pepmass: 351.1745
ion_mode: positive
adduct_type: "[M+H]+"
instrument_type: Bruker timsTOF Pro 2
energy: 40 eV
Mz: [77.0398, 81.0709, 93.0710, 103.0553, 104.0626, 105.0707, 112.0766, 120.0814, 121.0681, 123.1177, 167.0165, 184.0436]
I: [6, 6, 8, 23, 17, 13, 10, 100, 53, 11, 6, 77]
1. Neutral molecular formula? C18H26N2O3S
2. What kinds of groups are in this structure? amide, sulfonamide, benzene ring
3. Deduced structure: CC(C)=CC1C(C(=O)NC(C)c2ccc(S(N)(=O)=O)cc2)C1(C)C
